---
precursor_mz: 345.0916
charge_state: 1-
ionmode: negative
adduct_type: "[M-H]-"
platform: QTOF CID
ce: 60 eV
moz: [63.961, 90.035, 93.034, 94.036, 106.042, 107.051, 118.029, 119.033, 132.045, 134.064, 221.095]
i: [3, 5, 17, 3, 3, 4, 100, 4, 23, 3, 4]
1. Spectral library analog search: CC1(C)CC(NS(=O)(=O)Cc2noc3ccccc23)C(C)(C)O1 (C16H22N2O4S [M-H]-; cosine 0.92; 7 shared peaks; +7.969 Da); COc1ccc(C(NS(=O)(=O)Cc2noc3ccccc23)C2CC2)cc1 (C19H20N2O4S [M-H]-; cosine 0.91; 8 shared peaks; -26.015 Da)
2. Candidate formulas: C17H18N2O4S (+0.4 ppm), C18H11FN6O (+3.0 ppm), C15H21ClFN2O2P (-7.1 ppm); 92 CHNOPSFCl formulas within 10 ppm
3. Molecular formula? C17H18N2O4S
4. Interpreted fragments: 132.045 C8H6NO-, 118.029 C7H4NO-, 107.051 C7H7O-, 90.035 C6H4N-, 63.961 O2S-
5. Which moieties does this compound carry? methoxy, sulfonamide, benzene ring
6. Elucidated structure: COc1ccc(CNS(=O)(=O)Cc2noc3ccccc23)cc1C
